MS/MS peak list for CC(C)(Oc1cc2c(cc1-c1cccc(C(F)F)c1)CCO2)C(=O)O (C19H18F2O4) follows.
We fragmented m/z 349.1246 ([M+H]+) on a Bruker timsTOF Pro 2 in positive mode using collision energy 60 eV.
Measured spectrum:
mz = [152.0633, 165.0703, 166.0773, 194.0734, 195.0814, 196.0701, 213.0738, 241.0672]
height = [60, 100, 74, 44, 28, 32, 45, 54]
ann = ["", "C13H9+", "C13H10+", "", "", "", "", ""]
Ion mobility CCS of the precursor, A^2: 178.9
